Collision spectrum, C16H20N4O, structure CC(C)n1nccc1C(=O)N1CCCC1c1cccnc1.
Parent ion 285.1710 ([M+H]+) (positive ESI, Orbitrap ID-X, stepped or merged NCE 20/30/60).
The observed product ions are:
95.0236[67]
115.0539[9]
117.0569[14]
130.0648[19]
132.0805[42]
149.1071[15]
243.1241[100]
285.1711[42]
